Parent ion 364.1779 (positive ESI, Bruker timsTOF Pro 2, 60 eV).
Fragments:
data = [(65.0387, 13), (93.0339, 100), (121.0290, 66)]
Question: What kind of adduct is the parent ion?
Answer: [M+H]+
Question: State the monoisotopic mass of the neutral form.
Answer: 363.1695
Question: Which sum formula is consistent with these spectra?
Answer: C20H21N5O2
Question: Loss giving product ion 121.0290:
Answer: C13H17N5
Question: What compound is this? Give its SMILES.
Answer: Cc1ccc(-n2nccc2NC(=O)c2cccc(OC3CCCC3)c2)nn1
